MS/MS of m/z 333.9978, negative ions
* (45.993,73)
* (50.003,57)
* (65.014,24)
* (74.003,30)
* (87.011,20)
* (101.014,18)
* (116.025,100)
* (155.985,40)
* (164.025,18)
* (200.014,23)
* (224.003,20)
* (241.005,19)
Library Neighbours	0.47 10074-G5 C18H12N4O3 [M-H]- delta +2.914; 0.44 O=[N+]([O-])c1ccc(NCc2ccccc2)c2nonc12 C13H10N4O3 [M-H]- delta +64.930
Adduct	[M-H]-
Formula	C12H6ClN5O5
Fragments	241.005 C12H4ClN3O-, 155.985 C6H3ClNO2-, 116.025 C6H2N3-, 101.014 C6HN2-, 87.011 C6HN-, 74.003 C5N-, 45.993 NO2-
Groups	aniline nitrogen; nitro; benzene ring; aryl chloride
Smiles	O=[N+]([O-])c1cc(Nc2ccc3nonc3c2[N+](=O)[O-])ccc1Cl
Name	HIF-2alpha-IN-3
Instrument	Orbitrap ID-X
Collision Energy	60% (normalized)
